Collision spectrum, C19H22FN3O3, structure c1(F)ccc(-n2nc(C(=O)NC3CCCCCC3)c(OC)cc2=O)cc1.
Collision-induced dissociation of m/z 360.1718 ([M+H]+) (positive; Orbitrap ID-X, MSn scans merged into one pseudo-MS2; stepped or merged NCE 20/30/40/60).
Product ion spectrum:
high: m/z 75.023 [C6H3+] / 113.040 / 123.035 / 247.051 [C12H8FN2O3+] / 360.172 [C19H23FN3O3+]
mid: m/z 55.054 [C4H7+] / 74.015 / 95.029 [C6H4F+] / 264.078 [C12H11FN3O3+] / 265.062
low: m/z 51.023 [C4H3+] / 65.038 [C5H5+] / 93.033 [C6H5O+] / 97.101 [C7H13+] / 110.040 / 111.047
